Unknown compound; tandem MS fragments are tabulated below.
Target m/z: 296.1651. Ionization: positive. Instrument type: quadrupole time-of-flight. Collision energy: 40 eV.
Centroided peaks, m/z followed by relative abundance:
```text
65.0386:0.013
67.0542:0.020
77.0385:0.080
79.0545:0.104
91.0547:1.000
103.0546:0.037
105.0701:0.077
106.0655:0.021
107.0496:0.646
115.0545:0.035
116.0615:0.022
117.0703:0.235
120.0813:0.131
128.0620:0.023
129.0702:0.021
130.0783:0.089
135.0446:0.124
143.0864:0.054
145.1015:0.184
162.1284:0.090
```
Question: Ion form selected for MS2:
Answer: [M+H]+
Question: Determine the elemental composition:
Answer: C19H21NO2
Question: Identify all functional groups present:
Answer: amide; phenol; benzene ring
Question: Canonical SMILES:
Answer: O=C(Cc1ccccc1O)NC(Cc1ccccc1)C1CC1
Question: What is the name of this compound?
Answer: N-(1-cyclopropyl-2-phenylethyl)-2-(2-hydroxyphenyl)acetamide
